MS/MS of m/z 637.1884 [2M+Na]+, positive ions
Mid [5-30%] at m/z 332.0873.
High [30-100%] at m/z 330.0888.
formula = C14H17N3O3S
smiles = Cn1cc(-c2nc(C(=O)OCC3CCCOC3)cs2)cn1
instrument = Bruker timsTOF Pro 2
collision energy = 40 eV
ccs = 244.8
